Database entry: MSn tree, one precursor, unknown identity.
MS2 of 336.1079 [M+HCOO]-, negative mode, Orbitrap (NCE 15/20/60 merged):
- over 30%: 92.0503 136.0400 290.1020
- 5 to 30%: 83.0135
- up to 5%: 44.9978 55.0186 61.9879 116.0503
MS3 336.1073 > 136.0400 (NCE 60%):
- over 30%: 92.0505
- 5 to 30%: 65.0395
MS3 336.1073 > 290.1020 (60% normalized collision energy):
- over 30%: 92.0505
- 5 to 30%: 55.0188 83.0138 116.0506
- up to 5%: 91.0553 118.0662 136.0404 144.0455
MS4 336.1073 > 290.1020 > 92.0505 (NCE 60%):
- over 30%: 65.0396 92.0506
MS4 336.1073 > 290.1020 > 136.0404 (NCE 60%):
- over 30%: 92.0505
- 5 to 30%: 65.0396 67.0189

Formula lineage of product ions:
C16H18NO7- -(C9H12O5)-> C7H6NO2-
C16H18NO7- -(CH2O2)-> C15H16NO5- -(C9H10O5)-> C6H6N-
C16H18NO7- -(CH2O2)-> C15H16NO5- -(C8H10O3)-> C7H6NO2-
Q: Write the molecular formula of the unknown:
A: C15H17NO5
Q: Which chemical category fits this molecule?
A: Benzoic acids and derivatives
Q: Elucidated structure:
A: CC=CC(O)C1OC(=O)CC1Nc1ccc(C(=O)O)cc1
Q: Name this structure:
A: 4-[[(2R,3R)-2-[(E,1R)-1-hydroxybut-2-enyl]-5-oxooxolan-3-yl]amino]benzoic acid
